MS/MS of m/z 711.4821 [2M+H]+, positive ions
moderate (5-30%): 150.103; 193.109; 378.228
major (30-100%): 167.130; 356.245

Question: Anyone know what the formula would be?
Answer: C20H29N5O
Question: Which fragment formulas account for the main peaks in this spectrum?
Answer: 356.245 C20H30N5O+, 193.109 C9H13N4O+, 167.130 C8H15N4+
Question: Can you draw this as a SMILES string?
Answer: CC(C)c1ccc(CCNC(=O)NCc2nnc3n2CCCCC3)cc1
Question: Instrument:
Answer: Bruker timsTOF Pro 2
Question: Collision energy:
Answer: 20/40/60 eV combined
Question: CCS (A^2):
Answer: 271.1
